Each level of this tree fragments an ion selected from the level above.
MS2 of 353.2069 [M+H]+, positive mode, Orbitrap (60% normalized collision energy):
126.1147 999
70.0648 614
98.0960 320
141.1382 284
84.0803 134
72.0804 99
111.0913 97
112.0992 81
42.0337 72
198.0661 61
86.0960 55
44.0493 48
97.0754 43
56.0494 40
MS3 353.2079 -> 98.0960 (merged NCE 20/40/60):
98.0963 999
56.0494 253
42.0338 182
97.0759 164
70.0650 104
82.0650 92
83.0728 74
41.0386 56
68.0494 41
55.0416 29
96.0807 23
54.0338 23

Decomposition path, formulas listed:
C19H25N6O+ -(C13H13N5O)-> C6H12N+
Suggest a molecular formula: C19H24N6O
SMILES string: CCN1CCN(Cc2nc3c(cnn3-c3ccccc3)c(=O)[nH]2)CC1C
